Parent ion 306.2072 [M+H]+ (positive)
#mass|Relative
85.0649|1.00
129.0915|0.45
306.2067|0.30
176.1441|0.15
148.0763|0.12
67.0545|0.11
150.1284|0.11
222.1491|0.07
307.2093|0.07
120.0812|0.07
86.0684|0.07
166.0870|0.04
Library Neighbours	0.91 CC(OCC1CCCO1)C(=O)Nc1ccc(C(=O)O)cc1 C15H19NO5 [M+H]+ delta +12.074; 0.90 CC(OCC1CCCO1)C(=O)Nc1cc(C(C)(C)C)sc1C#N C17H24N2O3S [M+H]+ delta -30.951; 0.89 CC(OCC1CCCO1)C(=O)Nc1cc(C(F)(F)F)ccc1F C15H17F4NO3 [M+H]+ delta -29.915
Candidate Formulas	C15H28FNO4 (-1.0 ppm), C18H27NO3 (+2.7 ppm), C13H28ClN5O (+5.5 ppm); 10 CHNOPSFCl formulas within 10 ppm
Formula	C18H27NO3
Groups	amide, benzene ring
Smiles	CC(OCC1CCCO1)C(=O)Nc1ccc(C(C)(C)C)cc1
Instrument	Bruker timsTOF Pro 2
Collision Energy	stepped 20/40/60 eV
Ccs	182.5
